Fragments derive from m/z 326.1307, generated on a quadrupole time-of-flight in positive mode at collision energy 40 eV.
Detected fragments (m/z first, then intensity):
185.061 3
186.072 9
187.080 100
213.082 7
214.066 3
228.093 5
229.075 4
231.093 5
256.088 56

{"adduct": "[M+H]+", "formula": "C18H16FN3O2", "smiles": "Fc1ccc2nc(C3CC3)cc(-c3nc(C4CCOC4)no3)c2c1", "name": "2-cyclopropyl-6-fluoro-4-[3-(oxolan-3-yl)-1,2,4-oxadiazol-5-yl]quinoline"}
